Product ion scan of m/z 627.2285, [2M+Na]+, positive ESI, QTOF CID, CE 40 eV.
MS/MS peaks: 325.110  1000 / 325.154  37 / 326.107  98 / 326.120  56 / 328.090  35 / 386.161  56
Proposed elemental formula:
C15H18N4OS
